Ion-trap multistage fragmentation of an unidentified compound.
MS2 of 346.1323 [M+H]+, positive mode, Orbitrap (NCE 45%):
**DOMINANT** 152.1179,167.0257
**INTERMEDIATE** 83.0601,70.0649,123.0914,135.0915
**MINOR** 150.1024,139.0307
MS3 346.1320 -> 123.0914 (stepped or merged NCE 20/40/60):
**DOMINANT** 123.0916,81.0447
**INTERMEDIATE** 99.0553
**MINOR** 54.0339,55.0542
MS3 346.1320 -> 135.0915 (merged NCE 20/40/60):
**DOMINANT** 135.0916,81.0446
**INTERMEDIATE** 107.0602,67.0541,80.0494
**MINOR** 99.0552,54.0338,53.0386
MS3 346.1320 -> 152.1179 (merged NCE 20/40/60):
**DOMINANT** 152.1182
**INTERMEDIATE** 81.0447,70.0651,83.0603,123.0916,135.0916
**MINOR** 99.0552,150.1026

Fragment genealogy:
C18H21ClN3O2+ -(C11H10ClNO2)-> C7H11N2+
C18H21ClN3O2+ -(C10H10ClNO2)-> C8H11N2+
C18H21ClN3O2+ -(C10H7ClO2)-> C8H14N3+
Identify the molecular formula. C18H20ClN3O2. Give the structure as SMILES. O=C(Cc1cc(Cl)cc2c1OCC2)N1CCCC(c2ccn[nH]2)C1.
